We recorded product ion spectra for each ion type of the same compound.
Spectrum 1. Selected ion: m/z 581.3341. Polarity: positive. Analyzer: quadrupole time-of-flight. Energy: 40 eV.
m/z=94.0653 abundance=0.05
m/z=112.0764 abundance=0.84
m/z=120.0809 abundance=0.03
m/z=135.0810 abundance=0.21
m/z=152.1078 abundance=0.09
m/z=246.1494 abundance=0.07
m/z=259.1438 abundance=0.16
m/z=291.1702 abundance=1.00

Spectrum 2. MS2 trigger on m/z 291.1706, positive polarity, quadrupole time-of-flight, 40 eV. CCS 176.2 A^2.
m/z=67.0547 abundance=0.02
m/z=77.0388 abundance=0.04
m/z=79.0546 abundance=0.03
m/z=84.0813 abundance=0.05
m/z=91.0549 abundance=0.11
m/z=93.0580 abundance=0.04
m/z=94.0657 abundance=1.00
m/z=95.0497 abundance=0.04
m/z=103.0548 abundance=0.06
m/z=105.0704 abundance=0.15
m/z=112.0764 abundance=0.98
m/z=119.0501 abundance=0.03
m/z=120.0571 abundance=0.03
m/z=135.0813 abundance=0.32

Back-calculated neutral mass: 290.1634 from 581.3341 as [2M+H]+, 290.1633 from 291.1706 as [M+H]+.
formula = C16H22N2O3
fragments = from the [M+H]+ precursor, 135.0813 C9H11O+; 112.0764 C6H10NO+; 105.0704 C8H9+; 94.0657 C6H8N+; 91.0549 C7H7+
smiles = COCc1ccc(CNC(=O)C2CC3OCCC3N2)cc1
